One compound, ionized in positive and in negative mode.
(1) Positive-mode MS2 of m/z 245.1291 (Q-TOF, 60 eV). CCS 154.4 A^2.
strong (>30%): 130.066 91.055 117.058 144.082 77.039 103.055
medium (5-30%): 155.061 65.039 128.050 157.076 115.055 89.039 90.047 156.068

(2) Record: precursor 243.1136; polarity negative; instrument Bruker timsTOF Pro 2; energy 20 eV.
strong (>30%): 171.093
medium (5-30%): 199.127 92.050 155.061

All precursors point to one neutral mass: 244.1218 from 245.1291 as [M+H]+; 244.1209 from 243.1136 as [M-H]-.
- Formula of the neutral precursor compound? C14H16N2O2
- Can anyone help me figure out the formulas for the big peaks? from the [M-H]- precursor, 171.093 C11H11N2-, 155.061 C10H7N2-, 92.050 C6H6N-
- Molecular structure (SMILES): CCCc1c(C(=O)O)cnn1-c1ccccc1C
